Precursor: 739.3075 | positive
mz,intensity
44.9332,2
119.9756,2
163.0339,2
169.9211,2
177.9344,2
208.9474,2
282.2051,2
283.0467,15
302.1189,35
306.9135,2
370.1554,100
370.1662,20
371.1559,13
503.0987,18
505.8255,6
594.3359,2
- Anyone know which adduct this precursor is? [2M+H]+
- Proposed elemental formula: C20H20FN3O3
- Which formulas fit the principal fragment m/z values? 302.1189 C17H17FNO3+
- Substructure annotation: amide, alcohol, benzene ring, furan, imidazole, aryl fluoride
- Molecular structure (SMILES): O=C(NC1CC(Cn2ccnc2)CC1O)c1cc(F)ccc1-c1ccoc1
- What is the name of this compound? rac-5-fluoro-2-(furan-3-yl)-N-[(1R,2R)-2-hydroxy-4-[(1H-imidazol-1-yl)methyl]cyclopentyl]benzamide
- Which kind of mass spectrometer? Bruker timsTOF Pro 2
- CE: 20/40/60 eV combined
- CCS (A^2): 248.8
